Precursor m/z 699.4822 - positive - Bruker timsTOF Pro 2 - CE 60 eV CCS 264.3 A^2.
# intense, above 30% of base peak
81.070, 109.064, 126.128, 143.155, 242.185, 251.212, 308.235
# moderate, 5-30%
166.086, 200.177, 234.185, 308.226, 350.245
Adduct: [2M+H]+
Formula: C19H31N3O3
Precursor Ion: C38H63N6O6+
Groups: amide
Smiles: CC(=O)NCC(=O)NCC1CCC(CNC(=O)C2CC23CCC3)CC1
Name: N-{[(1r,4r)-4-[(2-acetamidoacetamido)methyl]cyclohexyl]methyl}spiro[2.3]hexane-1-carboxamide
